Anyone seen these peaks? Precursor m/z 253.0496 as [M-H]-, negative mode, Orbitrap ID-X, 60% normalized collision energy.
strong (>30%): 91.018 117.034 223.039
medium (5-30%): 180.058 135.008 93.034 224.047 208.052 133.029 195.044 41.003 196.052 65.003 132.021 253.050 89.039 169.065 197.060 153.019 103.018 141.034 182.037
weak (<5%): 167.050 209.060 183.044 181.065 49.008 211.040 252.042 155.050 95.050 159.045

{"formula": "C15H10O4", "class": "Phenylpropanoids and polyketides / Aurone flavonoids", "name": "Hispidol", "smiles": "O=C1C(=Cc2ccc(O)cc2)Oc2cc(O)ccc21"}
